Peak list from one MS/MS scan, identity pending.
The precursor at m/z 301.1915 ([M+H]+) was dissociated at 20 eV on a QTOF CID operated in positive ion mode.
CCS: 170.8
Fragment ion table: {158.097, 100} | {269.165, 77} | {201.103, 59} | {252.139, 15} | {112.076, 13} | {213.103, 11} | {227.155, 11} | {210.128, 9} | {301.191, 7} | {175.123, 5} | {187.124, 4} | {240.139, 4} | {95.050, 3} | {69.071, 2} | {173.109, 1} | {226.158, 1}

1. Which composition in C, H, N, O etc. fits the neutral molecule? C18H24N2O2
2. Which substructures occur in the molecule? amide; methoxy; benzene ring; indole
3. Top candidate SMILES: COC1(CC(=O)NCCc2c[nH]c3c(C)cccc23)CCC1
4. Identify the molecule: 2-(1-methoxycyclobutyl)-N-[2-(7-methyl-1H-indol-3-yl)ethyl]acetamide
